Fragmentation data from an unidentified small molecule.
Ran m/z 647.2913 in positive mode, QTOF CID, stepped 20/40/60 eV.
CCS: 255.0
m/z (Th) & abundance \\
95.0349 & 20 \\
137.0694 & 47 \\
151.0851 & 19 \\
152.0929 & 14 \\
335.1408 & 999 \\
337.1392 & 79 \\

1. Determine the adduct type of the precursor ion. [2M+Na]+
2. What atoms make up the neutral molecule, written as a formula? C15H24N2O3S
3. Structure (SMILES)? C(=O)(CN(CC)S(=O)(=O)c1c(C)cc(C)cc1C)NCC
